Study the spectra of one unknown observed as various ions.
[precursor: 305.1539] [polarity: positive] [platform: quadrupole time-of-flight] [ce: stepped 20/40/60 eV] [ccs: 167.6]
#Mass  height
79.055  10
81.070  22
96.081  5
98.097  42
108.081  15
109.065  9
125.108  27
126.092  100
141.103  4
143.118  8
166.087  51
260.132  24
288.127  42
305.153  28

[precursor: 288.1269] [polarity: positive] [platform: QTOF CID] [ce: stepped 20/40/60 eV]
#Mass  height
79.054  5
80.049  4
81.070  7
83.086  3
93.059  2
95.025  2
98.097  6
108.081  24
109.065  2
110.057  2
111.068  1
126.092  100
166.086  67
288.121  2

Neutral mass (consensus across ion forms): 304.1466 from 305.1539 as [M+H]+, 304.1462 from 288.1269 as [M+H-NH3]+
Elemental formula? C13H24N2O4S. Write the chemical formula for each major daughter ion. from the [M+H]+ precursor, 288.127 C13H22NO4S+, 166.087 C9H12NO2+, 126.092 C7H12NO+, 125.108 C7H13N2+, 98.097 C6H12N+. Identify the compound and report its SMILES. CC(C)CS(=O)(=O)CC(=O)N1CC(C(N)=O)CCC1C.
